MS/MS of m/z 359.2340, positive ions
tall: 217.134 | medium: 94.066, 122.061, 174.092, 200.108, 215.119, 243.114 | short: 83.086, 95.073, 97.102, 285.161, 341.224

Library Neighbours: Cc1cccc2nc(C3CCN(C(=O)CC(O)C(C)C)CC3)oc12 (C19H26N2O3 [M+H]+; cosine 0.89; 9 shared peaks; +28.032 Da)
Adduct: [M+H]+
Neutral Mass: 358.2256
Candidate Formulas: C21H30N2O3 (+3.0 ppm), C16H28F2N6O (-7.1 ppm), C19H29F3N2O (+9.8 ppm); 28 CHNOPSFCl formulas within 10 ppm
Formula: C21H30N2O3
Precursor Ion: C21H31N2O3+
Fragments: 341.224 C21H29N2O2+; 243.114 C14H15N2O2+; 217.134 C13H17N2O+; 215.119 C13H15N2O+; 200.108 C13H14NO+; 174.092 C11H12NO+; 122.061 C7H8NO+; 94.066 C6H8N+
Smiles: Cc1cccc2nc(C3CCN(C(=O)CC(O)CC(C)(C)C)CC3)oc12
Instrument: Bruker timsTOF Pro 2
Collision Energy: 40 eV
